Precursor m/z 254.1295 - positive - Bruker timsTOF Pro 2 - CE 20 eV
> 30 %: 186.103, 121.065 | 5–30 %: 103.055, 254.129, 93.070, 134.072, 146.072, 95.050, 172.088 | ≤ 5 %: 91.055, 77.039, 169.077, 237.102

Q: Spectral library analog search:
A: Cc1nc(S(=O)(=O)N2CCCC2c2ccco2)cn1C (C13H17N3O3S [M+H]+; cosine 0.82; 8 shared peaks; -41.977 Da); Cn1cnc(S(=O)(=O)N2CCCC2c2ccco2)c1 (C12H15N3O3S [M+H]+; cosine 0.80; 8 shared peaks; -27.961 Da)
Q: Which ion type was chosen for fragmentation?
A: [M+H]+
Q: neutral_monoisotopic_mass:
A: 253.1215
Q: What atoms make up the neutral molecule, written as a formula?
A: C15H15N3O
Q: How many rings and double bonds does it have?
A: 10
Q: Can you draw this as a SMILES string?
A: Cc1ccc(C#N)c(N2CCCC2c2ccco2)n1
